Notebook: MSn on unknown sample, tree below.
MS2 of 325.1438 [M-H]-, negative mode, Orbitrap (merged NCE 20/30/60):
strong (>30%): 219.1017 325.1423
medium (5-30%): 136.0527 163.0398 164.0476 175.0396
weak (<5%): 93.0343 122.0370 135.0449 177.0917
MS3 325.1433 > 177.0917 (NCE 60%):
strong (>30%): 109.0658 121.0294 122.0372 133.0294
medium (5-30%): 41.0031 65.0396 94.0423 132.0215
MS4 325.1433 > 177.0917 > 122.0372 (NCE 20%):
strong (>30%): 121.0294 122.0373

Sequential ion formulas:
C20H21O4- -(C9H8O2)-> C11H13O2- -(C4H7)-> C7H6O2-
{"formula": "C20H22O4", "class": "Chalcones and dihydrochalcones", "smiles": "Oc1c(C(=O)CCc2ccc(O)cc2)ccc(O)c1CC=C(C)C"}
